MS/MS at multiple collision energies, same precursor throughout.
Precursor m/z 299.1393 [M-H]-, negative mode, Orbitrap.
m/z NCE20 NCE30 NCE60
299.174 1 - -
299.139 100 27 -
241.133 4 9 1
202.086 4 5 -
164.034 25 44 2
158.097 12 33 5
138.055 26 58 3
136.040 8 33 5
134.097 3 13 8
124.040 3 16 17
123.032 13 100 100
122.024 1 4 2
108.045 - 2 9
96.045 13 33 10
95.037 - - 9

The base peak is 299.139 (C17H19N2O3-) when the collision energy is low and 123.032 (C6H5NO2-) when it is high.
For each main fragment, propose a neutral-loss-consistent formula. 164.034 C8H6NO3-; 158.097 C11H12N-; 138.055 C7H8NO2-; 136.040 C7H6NO2-; 134.097 C9H12N-; 124.040 C6H6NO2-; 123.032 C6H5NO2-; 96.045 C5H6NO-. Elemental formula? C17H20N2O3. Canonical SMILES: Cc1[nH]ccc(=O)c1OCC(=O)Nc1ccc(C(C)C)cc1.
